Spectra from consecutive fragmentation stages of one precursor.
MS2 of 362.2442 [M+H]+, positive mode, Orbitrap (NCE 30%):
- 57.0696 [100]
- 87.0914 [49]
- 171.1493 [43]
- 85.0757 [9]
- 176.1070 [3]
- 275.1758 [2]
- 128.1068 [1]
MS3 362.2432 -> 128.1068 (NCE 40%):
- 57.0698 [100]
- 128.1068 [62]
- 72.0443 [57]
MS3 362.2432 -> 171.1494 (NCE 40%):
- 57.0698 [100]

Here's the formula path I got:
C20H32N3O3+ -(C13H18N2O2)-> C7H14NO+
C20H32N3O3+ -(C11H13NO2)-> C9H19N2O+
Proposed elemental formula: C20H31N3O3. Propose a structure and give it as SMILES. COc1cccc(CCCNC(=O)N2CCN(C(=O)C(C)(C)C)CC2)c1.
